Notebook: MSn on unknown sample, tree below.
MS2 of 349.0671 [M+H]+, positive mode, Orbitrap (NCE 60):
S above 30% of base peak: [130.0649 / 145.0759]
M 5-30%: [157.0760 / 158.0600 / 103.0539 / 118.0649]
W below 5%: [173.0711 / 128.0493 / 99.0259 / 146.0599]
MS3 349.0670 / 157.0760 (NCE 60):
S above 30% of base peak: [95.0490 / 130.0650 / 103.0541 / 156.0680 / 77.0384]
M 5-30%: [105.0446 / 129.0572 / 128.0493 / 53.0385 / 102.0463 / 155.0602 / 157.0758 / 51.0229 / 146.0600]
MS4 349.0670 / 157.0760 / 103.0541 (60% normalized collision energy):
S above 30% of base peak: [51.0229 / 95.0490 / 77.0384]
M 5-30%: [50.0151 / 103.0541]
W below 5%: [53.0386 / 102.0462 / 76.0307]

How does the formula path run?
C16H17N2O3S2+, minus C6H8O3S2 gives C10H9N2+, minus C2H2N2 gives C8H7+
FORMULA: C16H16N2O3S2
SMILES: CCc1ccc(S(=O)(=O)NCc2cccnc2-c2ccco2)s1
